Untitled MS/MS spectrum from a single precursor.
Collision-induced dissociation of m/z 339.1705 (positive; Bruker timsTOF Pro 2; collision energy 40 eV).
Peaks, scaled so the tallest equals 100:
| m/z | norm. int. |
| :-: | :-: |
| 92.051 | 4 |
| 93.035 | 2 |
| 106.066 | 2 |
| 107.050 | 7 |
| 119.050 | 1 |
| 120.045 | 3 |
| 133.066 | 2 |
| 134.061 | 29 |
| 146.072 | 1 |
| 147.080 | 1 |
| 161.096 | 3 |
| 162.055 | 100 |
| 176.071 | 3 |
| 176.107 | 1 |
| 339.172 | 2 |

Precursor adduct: [M+H]+. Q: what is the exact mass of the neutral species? 338.1630. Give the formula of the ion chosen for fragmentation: C20H23N2O3+. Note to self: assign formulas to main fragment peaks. 162.055 C9H8NO2+; 134.061 C8H8NO+; 107.050 C7H7O+. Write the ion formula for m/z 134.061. C8H8NO+. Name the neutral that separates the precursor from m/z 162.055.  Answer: C11H15NO. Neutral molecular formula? C20H22N2O3. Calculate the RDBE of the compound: 11. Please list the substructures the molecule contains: amide, phenol, benzene ring, piperidine. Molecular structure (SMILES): CC(=O)Nc1cccc(C(=O)N2CCC(c3ccc(O)cc3)CC2)c1.
